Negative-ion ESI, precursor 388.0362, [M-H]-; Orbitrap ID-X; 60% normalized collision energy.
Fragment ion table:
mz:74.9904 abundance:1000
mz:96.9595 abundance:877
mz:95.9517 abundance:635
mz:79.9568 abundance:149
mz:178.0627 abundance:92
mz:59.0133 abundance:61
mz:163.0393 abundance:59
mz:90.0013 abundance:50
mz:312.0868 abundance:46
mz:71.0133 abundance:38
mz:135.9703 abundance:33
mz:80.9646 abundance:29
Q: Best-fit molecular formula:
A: C11H19NO10S2
Q: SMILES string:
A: C=CC(O)CC(=NOS(=O)(=O)O)SC1OC(CO)C(O)C(O)C1O
Q: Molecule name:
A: Progoitrin
